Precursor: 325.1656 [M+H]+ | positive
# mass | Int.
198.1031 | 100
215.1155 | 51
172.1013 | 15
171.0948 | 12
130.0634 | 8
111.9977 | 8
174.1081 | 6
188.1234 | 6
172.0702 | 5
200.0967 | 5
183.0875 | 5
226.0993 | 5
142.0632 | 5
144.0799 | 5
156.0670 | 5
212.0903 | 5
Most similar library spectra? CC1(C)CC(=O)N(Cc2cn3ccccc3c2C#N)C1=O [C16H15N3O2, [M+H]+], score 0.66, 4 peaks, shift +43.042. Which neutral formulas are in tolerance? C18H20N4O2 (-0.9 ppm), C15H29FO2S2 (-3.0 ppm), C14H16N10 (+7.4 ppm), C12H22F2N4O4 (-8.0 ppm); 31 CHNOPSFCl formulas within 10 ppm. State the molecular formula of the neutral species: C18H20N4O2. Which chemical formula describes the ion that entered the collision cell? C18H21N4O2+. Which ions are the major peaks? 226.0993 C13H12N3O+, 200.0967 C12H12N2O+, 198.1031 C12H12N3+, 172.1013 C11H12N2+, 171.0948 C11H11N2+. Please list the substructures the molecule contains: amide, benzene ring, pyridine. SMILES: Cc1noc(C)c1N(C)C(=O)c1cc(N(C)C)nc2ccccc12. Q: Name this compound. N-(3,5-dimethyl-1,2-oxazol-4-yl)-2-(dimethylamino)-N-methylquinoline-4-carboxamide. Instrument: Bruker timsTOF Pro 2. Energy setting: 40 eV.
